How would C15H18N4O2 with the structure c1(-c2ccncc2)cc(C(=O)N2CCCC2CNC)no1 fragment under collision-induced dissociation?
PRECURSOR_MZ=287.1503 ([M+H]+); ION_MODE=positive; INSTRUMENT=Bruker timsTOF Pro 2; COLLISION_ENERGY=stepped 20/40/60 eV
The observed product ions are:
78.034 7
84.081 4
90.034 2
106.029 14
110.061 3
117.045 3
173.035 40
191.046 2
256.109 100
287.151 28
Ion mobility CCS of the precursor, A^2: 174.1
